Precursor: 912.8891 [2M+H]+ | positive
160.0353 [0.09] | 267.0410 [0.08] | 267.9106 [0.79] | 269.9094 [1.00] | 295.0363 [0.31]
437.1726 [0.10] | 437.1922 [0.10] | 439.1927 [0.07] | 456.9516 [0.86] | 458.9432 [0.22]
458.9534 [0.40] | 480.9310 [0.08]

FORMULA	C14H12BrF3N2O3S2
FRAGMENTS	267.0410 C9H10F3N2O2S+
SMILES	c1(NC(=O)CN(C)S(=O)(=O)c2ccc(Br)s2)cccc(C(F)(F)F)c1
INSTRUMENT	Bruker timsTOF Pro 2
COLLISION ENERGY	40 eV
CCS	265.3
